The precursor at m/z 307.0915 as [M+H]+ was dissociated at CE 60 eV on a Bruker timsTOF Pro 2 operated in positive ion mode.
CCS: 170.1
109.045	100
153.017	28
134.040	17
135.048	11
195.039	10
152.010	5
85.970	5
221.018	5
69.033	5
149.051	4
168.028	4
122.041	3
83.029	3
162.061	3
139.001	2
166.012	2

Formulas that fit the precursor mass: C15H15FN2O2S (+1.3 ppm), C10H18F4N2S2 (-1.7 ppm), C8H12F2N8OS (+6.3 ppm), C11H15FN2O7 (-6.9 ppm), C7H20ClFN6S2 (-6.9 ppm); 61 CHNOPSFCl formulas within 10 ppm
Formula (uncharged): C15H15FN2O2S
Main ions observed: 221.018 C10H6FN2OS+, 195.039 C9H8FN2S+, 109.045 C7H6F+, 69.033 C4H5O+
SMILES: CC1OCCC1C(=O)Nc1ncc(-c2ccc(F)cc2)s1
Best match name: N-[5-(4-fluorophenyl)-1,3-thiazol-2-yl]-2-methyloxolane-3-carboxamide
